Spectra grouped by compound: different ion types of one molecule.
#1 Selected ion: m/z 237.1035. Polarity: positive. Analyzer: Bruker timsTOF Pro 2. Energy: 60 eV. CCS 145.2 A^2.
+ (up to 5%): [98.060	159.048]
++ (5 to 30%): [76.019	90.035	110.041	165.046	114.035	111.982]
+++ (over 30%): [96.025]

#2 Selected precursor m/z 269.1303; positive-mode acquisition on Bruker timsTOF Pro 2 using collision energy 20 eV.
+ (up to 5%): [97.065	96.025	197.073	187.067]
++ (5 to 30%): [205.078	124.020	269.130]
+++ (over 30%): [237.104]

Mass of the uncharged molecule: 268.1224 from 237.1035 as [M+H-CH3OH]+; 268.1230 from 269.1303 as [M+H]+.
1. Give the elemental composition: C13H17FN2O3
2. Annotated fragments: from the [M+H-CH3OH]+ precursor, 165.046 C8H6FN2O+, 98.060 C5H8NO+, 96.025 C5H3FN+
3. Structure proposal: C(=O)(c1ccc(F)cn1)N1CC(OC)CC1COC
